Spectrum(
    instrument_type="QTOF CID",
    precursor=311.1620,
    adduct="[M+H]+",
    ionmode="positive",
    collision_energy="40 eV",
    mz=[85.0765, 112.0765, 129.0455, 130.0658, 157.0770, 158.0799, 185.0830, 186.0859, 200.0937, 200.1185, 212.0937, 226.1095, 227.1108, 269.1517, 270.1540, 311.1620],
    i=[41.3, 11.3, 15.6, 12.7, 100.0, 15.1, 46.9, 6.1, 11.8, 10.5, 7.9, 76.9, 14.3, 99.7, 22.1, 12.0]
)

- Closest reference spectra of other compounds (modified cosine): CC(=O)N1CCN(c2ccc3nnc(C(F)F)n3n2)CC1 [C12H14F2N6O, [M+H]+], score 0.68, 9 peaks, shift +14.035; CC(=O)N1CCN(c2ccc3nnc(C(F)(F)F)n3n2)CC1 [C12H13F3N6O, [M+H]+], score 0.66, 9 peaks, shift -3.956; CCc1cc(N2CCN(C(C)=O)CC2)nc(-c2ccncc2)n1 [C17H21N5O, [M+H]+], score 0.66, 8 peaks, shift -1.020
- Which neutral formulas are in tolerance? C16H18N6O (+1.7 ppm), C8H19F5N6O (+2.2 ppm), C20H22O3 (-7.0 ppm); 32 CHNOPSFCl formulas within 10 ppm
- Formula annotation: C16H18N6O
- NEUTRAL_LOSSES: C2H2O (ketene) to 269.1517
- Any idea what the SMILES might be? CC(=O)N1CCN(c2nn3c(C)nnc3c3ccccc23)CC1
